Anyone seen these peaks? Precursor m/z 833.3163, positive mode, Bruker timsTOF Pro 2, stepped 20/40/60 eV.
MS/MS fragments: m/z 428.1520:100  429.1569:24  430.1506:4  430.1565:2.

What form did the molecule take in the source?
[2M+Na]+
Deduce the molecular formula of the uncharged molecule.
C22H23N5OS
Main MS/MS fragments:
428.1520 C22H23N5NaOS+
